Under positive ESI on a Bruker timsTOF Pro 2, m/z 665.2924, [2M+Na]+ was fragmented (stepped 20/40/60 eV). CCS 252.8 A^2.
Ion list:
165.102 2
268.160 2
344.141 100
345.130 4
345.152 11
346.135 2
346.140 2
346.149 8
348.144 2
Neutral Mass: 321.1511
Formula: C16H23N3O2S
Smiles: c1coc(CN(C)C(=O)NCCc2nc(C(C)(C)C)cs2)c1
